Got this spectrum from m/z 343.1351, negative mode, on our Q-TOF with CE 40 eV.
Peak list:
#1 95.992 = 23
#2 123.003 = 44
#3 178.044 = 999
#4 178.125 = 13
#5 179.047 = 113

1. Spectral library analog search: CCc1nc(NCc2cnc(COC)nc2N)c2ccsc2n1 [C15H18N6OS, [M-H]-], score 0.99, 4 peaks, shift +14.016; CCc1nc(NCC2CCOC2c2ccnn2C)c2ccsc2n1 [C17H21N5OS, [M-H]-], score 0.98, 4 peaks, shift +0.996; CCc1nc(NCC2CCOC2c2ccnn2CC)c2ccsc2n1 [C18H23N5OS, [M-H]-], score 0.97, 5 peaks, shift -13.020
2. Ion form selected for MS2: [M-H]-
3. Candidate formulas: C10H19F3N6O4 (+1.1 ppm), C16H20N6OS (+1.3 ppm), C15H21F5O3 (+3.8 ppm), C18H20F4O2 (+7.1 ppm), C13H24N6OS2 (-8.5 ppm); 68 CHNOPSFCl formulas within 10 ppm
4. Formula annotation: C16H20N6OS
5. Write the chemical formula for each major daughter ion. 178.044 C8H8N3S-
6. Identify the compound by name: 2-ethyl-N-{[5-(oxan-4-yl)-4H-1,2,4-triazol-3-yl]methyl}thieno[2,3-d]pyrimidin-4-amine
7. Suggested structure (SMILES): CCc1nc(NCc2nnc(C3CCOCC3)[nH]2)c2ccsc2n1
